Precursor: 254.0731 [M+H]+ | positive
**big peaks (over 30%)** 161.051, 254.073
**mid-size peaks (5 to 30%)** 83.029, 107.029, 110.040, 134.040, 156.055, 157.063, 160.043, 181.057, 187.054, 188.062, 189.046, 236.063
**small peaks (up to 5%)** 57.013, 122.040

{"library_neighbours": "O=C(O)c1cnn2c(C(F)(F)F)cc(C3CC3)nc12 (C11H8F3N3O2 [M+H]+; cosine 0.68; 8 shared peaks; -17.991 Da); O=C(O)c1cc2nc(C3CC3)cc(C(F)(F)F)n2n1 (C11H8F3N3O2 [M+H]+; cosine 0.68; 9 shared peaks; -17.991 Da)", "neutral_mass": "253.0663", "formula": "C11H9F2N3O2", "precursor_ion": "C11H10F2N3O2+", "fragments": "236.063 C11H8F2N3O+; 188.062 C10H7FN3+; 187.054 C10H6FN3+; 157.063 C9H7N3+; 156.055 C9H6N3+", "groups": "carboxylic acid; pyrazole; pyrimidine", "smiles": "O=C(O)c1cnn2c(C(F)F)cc(C3CC3)nc12", "instrument": "Orbitrap ID-X, MSn scans merged into one pseudo-MS2", "collision_energy": "merged NCE 20/40/60"}
